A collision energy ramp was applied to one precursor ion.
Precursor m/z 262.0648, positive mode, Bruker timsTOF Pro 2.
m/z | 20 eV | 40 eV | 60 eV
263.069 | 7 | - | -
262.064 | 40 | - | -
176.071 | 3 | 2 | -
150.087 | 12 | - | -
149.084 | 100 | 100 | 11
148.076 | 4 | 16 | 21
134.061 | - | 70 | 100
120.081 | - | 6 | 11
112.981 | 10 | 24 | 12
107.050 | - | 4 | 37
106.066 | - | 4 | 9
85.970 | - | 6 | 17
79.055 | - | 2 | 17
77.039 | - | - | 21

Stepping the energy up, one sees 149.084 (C9H11NO+) lose its lead to 134.061 (C8H8NO+).
1. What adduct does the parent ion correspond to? [M+H]+
2. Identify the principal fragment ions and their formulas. 149.084 C9H11NO+; 148.076 C9H10NO+; 134.061 C8H8NO+; 120.081 C8H10N+; 112.981 C3HN2OS+; 107.050 C7H7O+; 79.055 C6H7+; 77.039 C6H5+
3. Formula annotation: C12H11N3O2S
4. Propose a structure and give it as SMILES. Cc1ccc2c(c1)OCCN2C(=O)c1cnsn1
